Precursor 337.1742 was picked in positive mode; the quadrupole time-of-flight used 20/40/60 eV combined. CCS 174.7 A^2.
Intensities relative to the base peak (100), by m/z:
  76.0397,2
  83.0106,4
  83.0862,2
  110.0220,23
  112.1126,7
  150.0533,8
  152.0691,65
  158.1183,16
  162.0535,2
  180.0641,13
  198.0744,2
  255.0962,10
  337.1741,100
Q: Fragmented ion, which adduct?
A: [M+H]+
Q: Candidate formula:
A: C15H23F3N2O3
Q: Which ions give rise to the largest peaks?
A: 158.1183 C8H16NO2+, 152.0691 C6H9F3N+, 110.0220 C3H3F3N+
Q: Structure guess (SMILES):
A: O=C(O)CN(C(=O)C1CCN(CC(F)(F)F)C1)C1CCCCC1
